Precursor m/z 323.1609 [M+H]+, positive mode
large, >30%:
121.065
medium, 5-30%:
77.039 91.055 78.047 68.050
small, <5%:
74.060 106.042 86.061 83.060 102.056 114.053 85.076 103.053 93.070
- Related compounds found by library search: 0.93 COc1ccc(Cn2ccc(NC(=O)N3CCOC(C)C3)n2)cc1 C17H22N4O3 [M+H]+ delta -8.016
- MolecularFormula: C16H22N2O5
- Main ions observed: 121.065 C8H9O+, 106.042 C7H6O+, 91.055 C7H7+, 78.047 C6H6+, 77.039 C6H5+, 74.060 C3H8NO+, 68.050 C4H6N+
- Substructures: carboxylic acid; amide; alcohol; methoxy; tertiary amine; benzene ring; pyrrolidine
- Putative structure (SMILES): COc1ccc(CC(=O)N2CC(O)C(N(C)CC(=O)O)C2)cc1
- Which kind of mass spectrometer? Bruker timsTOF Pro 2
- Which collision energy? 60 eV
- Collision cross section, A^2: 175.3
